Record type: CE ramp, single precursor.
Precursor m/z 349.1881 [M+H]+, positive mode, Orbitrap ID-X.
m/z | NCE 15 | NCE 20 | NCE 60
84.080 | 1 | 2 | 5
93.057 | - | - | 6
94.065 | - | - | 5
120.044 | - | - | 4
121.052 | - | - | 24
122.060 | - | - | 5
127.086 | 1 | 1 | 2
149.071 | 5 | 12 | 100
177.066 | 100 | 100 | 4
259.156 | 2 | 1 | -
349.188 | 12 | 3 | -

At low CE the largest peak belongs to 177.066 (C9H9N2O2+); by high CE, 149.071 (C8H9N2O+) is largest.
Formula	C17H24N4O4
Smiles	CCOC(=O)N1CCC(NC(=O)Cn2nc(C3CC3)ccc2=O)CC1
